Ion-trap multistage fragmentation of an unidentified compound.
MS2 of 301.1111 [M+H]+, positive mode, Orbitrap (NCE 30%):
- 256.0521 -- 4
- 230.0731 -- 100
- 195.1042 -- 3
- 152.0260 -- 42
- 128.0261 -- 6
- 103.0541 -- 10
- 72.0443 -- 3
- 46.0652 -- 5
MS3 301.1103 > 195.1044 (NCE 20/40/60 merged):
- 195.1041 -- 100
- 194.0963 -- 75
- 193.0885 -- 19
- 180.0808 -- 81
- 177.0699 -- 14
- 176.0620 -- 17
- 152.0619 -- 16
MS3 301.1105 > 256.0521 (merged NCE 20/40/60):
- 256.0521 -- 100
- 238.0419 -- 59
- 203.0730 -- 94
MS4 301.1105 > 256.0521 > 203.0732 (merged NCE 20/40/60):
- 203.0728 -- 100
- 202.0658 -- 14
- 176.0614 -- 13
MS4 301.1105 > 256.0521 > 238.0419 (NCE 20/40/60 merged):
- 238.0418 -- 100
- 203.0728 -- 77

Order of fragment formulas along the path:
C17H18ClN2O+ -(C3H5ClNO)-> C14H13N+
C17H18ClN2O+ -(C2H7N)-> C15H11ClNO+ -(H2O)-> C15H9ClN+
formula: C17H17ClN2O
smiles: CCN=C1Nc2ccc(Cl)cc2C(C)(c2ccccc2)O1
